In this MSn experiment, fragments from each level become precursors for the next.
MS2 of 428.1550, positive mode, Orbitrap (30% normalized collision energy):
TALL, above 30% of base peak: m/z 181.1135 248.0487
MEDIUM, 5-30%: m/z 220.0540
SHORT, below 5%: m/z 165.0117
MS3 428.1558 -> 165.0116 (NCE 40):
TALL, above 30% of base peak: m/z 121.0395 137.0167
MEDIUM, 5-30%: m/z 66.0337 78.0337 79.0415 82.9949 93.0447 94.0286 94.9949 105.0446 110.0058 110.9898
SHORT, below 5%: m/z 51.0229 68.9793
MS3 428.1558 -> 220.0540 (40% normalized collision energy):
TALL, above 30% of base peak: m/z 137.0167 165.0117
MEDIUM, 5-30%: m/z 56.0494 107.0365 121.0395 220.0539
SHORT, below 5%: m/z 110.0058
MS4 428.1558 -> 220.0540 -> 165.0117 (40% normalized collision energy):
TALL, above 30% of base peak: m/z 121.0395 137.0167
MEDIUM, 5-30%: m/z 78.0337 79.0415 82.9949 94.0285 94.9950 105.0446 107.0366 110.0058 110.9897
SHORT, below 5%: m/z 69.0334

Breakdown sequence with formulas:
C21H23FN5O2S+ -(C14H18FN3O)-> C7H5N2OS+
C21H23FN5O2S+ -(C11H13FN2O)-> C10H10N3OS+ -(C3H5N)-> C7H5N2OS+
Adduct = [M+H]+
Formula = C21H22FN5O2S
Smiles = CCc1nc2sc(C(c3ccco3)N3CCN(c4ccccc4F)CC3)c(O)n2n1
